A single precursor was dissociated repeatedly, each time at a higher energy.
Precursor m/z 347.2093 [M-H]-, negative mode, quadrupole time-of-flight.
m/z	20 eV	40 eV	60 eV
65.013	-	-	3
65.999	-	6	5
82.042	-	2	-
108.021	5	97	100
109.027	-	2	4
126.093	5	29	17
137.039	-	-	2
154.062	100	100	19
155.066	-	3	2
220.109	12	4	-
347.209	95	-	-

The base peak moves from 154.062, C6H8N3O2-, at the lowest energy to 108.021, C4H2N3O-, at the highest.
Peak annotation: 220.109 C11H14N3O2-, 154.062 C6H8N3O2-, 126.093 C7H12NO-, 108.021 C4H2N3O-. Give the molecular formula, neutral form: C18H28N4O3. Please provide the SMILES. CCOC(=O)c1c[nH]n(C2CCN(C(=O)C3CCCCC3)CC2)c1=N.
